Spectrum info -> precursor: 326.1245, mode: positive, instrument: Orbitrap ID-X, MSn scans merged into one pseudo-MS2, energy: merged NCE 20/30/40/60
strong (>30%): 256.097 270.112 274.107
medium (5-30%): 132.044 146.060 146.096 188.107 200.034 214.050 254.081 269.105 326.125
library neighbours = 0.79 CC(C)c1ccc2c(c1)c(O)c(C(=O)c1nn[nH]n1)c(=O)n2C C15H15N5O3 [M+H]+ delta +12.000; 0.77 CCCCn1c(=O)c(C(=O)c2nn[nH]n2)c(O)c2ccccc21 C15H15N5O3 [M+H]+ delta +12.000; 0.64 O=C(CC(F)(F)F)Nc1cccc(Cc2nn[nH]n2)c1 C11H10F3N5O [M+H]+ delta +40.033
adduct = [M+H]+
formula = C16H15N5O3
fragments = 256.097 C15H14NO3+, 254.081 C15H12NO3+, 214.050 C12H8NO3+, 188.107 C12H14NO+, 132.044 C8H6NO+
groups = ketone, benzene ring, pyridine
smiles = CC1n2c(=O)c(C(=O)c3nn[nH]n3)c(O)c3cccc(c32)C1(C)C
name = 6-hydroxy-1,1,2-trimethyl-5-(1H-tetraazol-5-ylcarbonyl)-1,2-dihydro-4H-pyrrolo[3,2,1-ij]quinolin-4-one
